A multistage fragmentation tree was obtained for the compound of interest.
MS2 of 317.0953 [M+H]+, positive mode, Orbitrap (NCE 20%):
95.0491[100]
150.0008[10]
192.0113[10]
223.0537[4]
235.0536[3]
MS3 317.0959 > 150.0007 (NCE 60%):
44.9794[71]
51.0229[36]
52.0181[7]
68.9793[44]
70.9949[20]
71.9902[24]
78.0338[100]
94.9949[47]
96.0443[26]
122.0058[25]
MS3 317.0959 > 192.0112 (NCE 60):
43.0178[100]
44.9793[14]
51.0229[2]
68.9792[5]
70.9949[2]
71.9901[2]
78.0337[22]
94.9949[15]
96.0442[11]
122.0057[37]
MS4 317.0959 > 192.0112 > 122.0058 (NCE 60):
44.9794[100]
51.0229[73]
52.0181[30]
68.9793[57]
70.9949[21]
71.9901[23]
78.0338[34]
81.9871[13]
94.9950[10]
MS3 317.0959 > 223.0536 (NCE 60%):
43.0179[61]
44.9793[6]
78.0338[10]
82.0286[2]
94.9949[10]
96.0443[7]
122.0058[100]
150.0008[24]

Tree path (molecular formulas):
C16H17N2O3S+ -(C9H13NO2)-> C7H4NOS+
C16H17N2O3S+ -(C7H11NO)-> C9H6NO2S+ -(C3H2O2)-> C6H4NS+
C16H17N2O3S+ -(C6H6O)-> C10H11N2O2S+
1. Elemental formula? C16H16N2O3S
2. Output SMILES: Cc1ccc(CN(C)C(=O)c2c(-c3cccs3)noc2C)o1
